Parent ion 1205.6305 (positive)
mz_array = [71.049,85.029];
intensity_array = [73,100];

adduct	[M+H]+
formula	C59H96O25
class	Lipids and lipid-like molecules > Prenol lipids
np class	Terpenoids; Triterpenoids
smiles	CC1OC(OC2C(CO)OC(OCC3OC(OC(=O)C45CCC(C)(C)CC4C4=CCC6C7(C)CCC(OC8OCC(O)C(O)C8OC8OC(C)C(O)C(O)C8O)C(C)(C)C7CCC6(C)C4(C)CC5)C(O)C(O)C3O)C(O)C2O)C(O)C(O)C1O
name	Hederasaponin B
reported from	Hedera helix, Eleutherococcus senticosus, among others
instrument	Orbitrap ID-X
collision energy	NCE 60
